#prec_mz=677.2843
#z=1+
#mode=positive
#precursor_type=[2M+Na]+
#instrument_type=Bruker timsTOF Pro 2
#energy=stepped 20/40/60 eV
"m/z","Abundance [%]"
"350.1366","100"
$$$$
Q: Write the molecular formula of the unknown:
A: C19H21NO4
Q: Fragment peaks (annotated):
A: 350.1366 C19H21NNaO4+
Q: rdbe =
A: 10
